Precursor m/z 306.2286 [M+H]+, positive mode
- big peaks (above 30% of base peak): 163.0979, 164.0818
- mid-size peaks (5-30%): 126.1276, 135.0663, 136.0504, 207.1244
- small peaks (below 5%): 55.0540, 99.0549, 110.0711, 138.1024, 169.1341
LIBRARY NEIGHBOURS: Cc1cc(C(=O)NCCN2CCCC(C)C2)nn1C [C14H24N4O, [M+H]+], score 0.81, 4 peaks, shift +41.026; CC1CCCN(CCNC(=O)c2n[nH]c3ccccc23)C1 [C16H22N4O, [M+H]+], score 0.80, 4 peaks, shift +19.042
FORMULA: C16H27N5O
RDBE: 6
SMILES: C(CNC(=O)c1c(C)nn2c1NCCC2)N1CCCC(C)C1
INSTRUMENT: Orbitrap ID-X
COLLISION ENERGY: 60% (normalized)
